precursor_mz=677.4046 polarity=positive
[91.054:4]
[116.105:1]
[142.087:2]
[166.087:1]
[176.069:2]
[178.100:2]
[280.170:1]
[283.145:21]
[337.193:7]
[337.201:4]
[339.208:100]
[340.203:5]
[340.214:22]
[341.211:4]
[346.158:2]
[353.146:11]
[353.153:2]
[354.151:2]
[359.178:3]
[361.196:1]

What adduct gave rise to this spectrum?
[2M+H]+
Formula:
C21H26N2O2
Formula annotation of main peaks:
339.208 C21H27N2O2+, 337.193 C21H25N2O2+, 283.145 C17H19N2O2+, 91.054 C7H7+
Any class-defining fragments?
91.054 = benzyl/tropylium
Hydrogen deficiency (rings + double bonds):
10
What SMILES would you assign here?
CCC(C)N(Cc1ccccc1)C(=O)c1ccc(CNC(C)=O)cc1
MS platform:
Bruker timsTOF Pro 2
Collision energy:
40 eV
Collision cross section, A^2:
257.0
